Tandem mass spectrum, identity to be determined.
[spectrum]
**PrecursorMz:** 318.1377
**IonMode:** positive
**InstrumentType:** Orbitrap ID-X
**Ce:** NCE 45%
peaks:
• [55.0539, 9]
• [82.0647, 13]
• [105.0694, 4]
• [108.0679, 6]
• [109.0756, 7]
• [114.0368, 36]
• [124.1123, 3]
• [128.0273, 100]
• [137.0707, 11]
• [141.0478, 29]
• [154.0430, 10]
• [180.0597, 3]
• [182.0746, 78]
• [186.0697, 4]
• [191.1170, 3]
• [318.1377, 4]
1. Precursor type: [M+H]+
2. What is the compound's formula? C15H19N5OS
3. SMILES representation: C1CC1c1nnc(N2CCCC(COc3ncccn3)C2)s1
